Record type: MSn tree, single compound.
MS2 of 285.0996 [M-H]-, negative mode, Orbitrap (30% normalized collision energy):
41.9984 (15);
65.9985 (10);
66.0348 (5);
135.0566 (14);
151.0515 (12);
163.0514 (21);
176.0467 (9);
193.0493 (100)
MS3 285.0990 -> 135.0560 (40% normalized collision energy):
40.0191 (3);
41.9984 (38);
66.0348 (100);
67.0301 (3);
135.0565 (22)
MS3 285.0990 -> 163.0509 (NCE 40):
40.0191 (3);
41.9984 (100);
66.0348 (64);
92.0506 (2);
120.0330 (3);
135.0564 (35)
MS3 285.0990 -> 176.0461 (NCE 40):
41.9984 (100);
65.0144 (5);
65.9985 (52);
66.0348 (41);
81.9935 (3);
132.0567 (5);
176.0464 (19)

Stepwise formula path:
C14H13N4O3- -(C7H6N2O2)-> C7H7N2O-
C14H13N4O3- -(C6H6N2O)-> C8H7N2O2-
C14H13N4O3- -(C6H7NO)-> C8H6N3O2-
{"formula": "C14H14N4O3", "smiles": "C1CC1c1nc(C(=O)NOCc2cccnc2)cc(=O)[nH]1"}
